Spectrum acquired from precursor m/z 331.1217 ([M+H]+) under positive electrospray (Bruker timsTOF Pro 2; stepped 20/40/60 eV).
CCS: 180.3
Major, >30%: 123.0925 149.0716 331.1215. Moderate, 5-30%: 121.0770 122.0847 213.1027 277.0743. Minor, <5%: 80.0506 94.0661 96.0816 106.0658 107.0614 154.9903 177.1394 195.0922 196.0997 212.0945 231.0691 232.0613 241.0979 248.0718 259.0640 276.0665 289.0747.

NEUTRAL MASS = 330.1135
PRECURSOR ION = C18H20ClN2O2+
FRAGMENTS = 277.0743 C14H14ClN2O2+; 213.1027 C13H13N2O+; 149.0716 C8H9N2O+; 123.0925 C7H11N2+; 122.0847 C7H10N2+
FORMULA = C18H19ClN2O2
RDBE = 10
GROUPS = amide; benzene ring; pyridine; aryl chloride
SMILES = Cc1ccc(NC(=O)c2c(Cl)cccc2OCC2CC2)c(C)n1
